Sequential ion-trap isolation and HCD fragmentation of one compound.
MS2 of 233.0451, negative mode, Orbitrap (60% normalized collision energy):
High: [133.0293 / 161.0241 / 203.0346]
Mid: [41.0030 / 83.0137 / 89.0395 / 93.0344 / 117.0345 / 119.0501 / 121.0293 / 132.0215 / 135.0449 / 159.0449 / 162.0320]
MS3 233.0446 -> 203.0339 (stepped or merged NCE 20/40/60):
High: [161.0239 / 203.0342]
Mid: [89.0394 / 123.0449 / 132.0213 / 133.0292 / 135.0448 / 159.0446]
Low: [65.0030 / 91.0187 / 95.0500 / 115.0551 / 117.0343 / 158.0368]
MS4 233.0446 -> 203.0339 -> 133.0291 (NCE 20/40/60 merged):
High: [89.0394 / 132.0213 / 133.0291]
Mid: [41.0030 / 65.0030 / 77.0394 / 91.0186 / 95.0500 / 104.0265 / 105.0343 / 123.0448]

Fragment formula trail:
C12H9O5- -(CH2O)-> C11H7O4- -(C3H2O2)-> C8H5O2-
Which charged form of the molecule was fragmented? [M-H]-. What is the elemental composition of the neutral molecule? C12H10O5. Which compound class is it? Phenylpropanoids and polyketides > Coumarins and derivatives > Hydroxycoumarins. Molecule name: Armillarisin A. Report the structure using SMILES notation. CC(=O)c1cc2c(CO)cc(O)cc2oc1=O.
